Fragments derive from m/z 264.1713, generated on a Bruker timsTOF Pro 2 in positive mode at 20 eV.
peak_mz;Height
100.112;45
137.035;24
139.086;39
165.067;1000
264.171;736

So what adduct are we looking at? [M+H]+. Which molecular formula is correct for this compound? C14H21N3O2. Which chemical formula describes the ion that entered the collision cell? C14H22N3O2+. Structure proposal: CCn1cc(NC(=O)NC2CCCCC2)ccc1=O.
